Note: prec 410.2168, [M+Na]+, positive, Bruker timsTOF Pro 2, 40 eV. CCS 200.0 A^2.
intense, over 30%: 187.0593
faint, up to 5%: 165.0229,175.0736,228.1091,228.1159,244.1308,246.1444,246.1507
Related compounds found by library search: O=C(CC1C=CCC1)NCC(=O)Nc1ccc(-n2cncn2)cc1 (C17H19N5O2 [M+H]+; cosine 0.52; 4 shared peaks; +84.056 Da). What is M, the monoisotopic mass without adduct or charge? 387.2270. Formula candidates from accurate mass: C13H35ClN7O2P (-0.7 ppm), C20H29N5O3 (+1.4 ppm), C16H34FNO8 (+1.9 ppm), C18H26FN9 (-5.0 ppm); 44 CHNOPSFCl formulas within 10 ppm. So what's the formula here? C20H29N5O3. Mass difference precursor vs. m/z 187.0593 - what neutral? C13H21NO2. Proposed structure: Cc1cccc(OCC(O)CN(C(=O)NCc2nnc3n2CCC3)C(C)C)c1.
